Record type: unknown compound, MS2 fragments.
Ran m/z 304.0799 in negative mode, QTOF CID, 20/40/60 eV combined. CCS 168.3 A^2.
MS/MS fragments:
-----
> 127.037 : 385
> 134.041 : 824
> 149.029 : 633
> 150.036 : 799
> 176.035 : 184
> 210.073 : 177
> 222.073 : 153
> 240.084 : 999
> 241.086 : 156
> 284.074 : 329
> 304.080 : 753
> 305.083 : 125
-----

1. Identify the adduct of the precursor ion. [M-H]-
2. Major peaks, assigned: 284.074 C16H11FNO3-, 150.036 C8H5FNO-, 149.029 C8H4FNO-, 134.041 C8H5FN-, 127.037 C7H5F2-
3. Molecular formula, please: C16H13F2NO3
4. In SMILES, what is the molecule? O=C(Cc1ccc(F)cc1F)NCc1cccc(C(=O)O)c1
